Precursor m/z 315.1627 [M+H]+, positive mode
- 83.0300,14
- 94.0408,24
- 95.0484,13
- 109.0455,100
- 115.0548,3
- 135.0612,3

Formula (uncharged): C17H19FN4O
Exercise: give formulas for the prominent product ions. 115.0548 C9H7+; 109.0455 C7H6F+
Detected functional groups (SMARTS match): amide, benzene ring, aryl fluoride
Which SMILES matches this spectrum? c1cnc(C(=O)NCC2(c3ccc(F)cc3)CCCC2)c(N)n1
Instrument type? Bruker timsTOF Pro 2
Collision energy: 60 eV
